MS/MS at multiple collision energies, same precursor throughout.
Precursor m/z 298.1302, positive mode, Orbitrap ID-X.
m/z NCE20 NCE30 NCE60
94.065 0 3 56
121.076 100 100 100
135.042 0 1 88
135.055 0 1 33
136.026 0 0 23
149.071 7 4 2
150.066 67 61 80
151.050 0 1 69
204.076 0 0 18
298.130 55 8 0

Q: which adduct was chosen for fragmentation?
[M+H]+
Peak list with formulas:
204.076 C10H10N3O2+; 150.066 C7H8N3O+; 135.042 C6H5N3O+; 121.076 C7H9N2+; 94.065 C6H8N+
What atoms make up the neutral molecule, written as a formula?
C15H15N5O2
Which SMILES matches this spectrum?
COc1ccc(-c2noc(C3CCc4[nH]ncc4C3)n2)cn1
